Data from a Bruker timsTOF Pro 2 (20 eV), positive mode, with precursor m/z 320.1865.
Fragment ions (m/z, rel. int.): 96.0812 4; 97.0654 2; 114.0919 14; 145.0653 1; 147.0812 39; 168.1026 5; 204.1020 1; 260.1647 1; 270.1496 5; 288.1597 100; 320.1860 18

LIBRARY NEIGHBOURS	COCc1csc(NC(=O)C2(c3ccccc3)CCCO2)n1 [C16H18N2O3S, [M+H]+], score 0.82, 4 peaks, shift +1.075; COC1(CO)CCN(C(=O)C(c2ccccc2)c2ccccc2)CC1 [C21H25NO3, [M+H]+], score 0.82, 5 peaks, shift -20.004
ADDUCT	[M+H]+
NEUTRAL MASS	319.1784
CANDIDATE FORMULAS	C19H21N5 (-1.5 ppm), C18H25NO4 (+2.7 ppm), C16H27F2NOS (+3.4 ppm), C19H26FNS (+7.0 ppm), C13H23F2N5O2 (-8.6 ppm); 19 CHNOPSFCl formulas within 10 ppm
FORMULA	C18H25NO4
FRAGMENTS	288.1597 C17H22NO3+, 147.0812 C10H11O+, 114.0919 C6H12NO+
SMILES	COC1(CO)CCN(C(=O)C2CCc3cc(C)ccc3O2)CC1
